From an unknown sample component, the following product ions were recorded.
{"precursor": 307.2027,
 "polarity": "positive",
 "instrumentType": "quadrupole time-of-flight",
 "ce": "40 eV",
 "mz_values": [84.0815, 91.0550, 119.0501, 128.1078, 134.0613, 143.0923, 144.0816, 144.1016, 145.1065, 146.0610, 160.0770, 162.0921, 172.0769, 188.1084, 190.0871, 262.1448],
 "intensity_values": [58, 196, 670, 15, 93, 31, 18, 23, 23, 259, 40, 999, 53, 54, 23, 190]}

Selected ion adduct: [M+H]+. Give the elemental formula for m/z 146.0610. C9H8NO+. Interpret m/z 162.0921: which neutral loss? C7H15NO2. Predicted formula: C17H26N2O3. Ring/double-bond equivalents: 6. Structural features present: amide, alcohol, tertiary amine, benzene ring, morpholine. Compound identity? 2-{[6-(hydroxymethyl)-2,2-dimethylmorpholin-4-yl]methyl}-N,N-dimethylbenzamide. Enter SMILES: CN(C)C(=O)c1ccccc1CN1CC(CO)OC(C)(C)C1.
